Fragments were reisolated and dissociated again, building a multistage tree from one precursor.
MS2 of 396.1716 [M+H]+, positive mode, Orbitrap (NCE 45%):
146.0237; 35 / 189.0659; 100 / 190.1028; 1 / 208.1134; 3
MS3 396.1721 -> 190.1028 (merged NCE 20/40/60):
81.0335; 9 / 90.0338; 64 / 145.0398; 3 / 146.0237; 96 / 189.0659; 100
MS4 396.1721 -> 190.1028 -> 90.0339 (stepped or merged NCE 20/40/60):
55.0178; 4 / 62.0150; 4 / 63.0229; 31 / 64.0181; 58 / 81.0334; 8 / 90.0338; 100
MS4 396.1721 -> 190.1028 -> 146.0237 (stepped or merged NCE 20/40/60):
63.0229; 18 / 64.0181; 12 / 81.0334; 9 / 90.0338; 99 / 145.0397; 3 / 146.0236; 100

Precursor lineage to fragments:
C22H23FN3O3+ -(C10H10N2O3)-> C12H13FN+ -(C6H9F)-> C6H4N+
1. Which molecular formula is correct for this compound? C22H22FN3O3
2. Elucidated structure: O=C(c1ccc(F)cc1)C1CCN(CCn2c(=O)[nH]c3ccccc3c2=O)CC1
3. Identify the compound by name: Ketanserin
